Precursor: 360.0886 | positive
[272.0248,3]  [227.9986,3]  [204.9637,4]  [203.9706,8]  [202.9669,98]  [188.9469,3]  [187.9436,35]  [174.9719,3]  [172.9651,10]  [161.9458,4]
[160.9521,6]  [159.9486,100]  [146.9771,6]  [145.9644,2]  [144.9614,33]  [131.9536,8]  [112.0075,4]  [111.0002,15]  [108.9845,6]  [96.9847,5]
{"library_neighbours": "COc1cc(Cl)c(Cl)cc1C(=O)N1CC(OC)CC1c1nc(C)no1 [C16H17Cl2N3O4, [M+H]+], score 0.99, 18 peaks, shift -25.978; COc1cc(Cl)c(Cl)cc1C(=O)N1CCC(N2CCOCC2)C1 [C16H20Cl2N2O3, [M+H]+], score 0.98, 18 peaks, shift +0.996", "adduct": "[M+H]+", "neutral_mass": "359.0803", "candidate_formulas": "C7H18F4N5O3PS (+2.5 ppm), C15H19Cl2N3O3 (+2.7 ppm), C11H20ClF5NO2P (-7.5 ppm), C11H15ClFN9S (-8.5 ppm); 108 CHNOPSFCl formulas within 10 ppm", "formula": "C15H19Cl2N3O3", "smiles": "COc1cc(Cl)c(Cl)cc1C(=O)N1CCCN(CC(N)=O)CC1", "instrument": "Bruker timsTOF Pro 2", "collision_energy": "60 eV", "ccs": "182.8"}
